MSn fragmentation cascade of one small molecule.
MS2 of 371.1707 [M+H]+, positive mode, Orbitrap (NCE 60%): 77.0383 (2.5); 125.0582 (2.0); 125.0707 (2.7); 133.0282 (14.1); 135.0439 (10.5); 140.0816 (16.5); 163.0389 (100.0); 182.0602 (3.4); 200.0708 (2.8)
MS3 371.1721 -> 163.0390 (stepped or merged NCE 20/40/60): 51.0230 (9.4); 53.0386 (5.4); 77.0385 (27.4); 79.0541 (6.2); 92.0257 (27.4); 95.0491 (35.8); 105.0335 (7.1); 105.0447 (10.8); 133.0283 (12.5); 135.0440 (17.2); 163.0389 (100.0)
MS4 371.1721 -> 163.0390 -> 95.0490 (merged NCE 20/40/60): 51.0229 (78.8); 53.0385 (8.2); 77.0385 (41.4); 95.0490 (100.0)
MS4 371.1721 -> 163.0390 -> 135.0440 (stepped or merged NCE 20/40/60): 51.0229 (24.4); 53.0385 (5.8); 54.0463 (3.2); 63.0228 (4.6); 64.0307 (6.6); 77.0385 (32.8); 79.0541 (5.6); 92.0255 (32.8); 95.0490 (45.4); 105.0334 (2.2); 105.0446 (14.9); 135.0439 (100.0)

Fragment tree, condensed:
C19H23N4O4+ -(C10H16N4O)-> C9H7O3+ -(C3O2)-> C6H7O+
C19H23N4O4+ -(C10H16N4O)-> C9H7O3+ -(CO)-> C8H7O2+
Composition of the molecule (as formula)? C19H22N4O4. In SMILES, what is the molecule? COC(=O)c1ccccc1C(=O)N1CCC(Oc2ccc(N(C)C)nn2)C1.
